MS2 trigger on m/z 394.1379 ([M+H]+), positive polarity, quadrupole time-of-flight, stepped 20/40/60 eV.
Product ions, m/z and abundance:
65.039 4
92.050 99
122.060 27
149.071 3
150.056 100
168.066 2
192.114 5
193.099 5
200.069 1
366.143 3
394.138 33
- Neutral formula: C19H18F3N3O3
- Please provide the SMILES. c1cc(C(F)(F)F)ccc1C1C(=O)NCCN1C(=O)c1ncc(C)cc1OC
- Molecule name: 4-(3-methoxy-5-methylpyridine-2-carbonyl)-3-[4-(trifluoromethyl)phenyl]piperazin-2-one
